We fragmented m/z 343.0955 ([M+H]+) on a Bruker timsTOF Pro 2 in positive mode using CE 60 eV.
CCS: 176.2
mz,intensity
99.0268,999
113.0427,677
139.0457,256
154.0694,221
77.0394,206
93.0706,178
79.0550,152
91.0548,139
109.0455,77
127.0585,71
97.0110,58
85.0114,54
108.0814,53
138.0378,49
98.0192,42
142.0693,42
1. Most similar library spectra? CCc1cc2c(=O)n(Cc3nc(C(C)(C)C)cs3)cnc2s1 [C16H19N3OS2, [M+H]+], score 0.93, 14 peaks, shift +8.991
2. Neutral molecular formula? C15H19FN2O2S2
3. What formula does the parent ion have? C15H20FN2O2S2+
4. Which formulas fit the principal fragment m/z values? 109.0455 C7H6F+, 91.0548 C7H7+
5. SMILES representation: Cc1cccc(F)c1S(=O)(=O)NCc1nc(C(C)(C)C)cs1
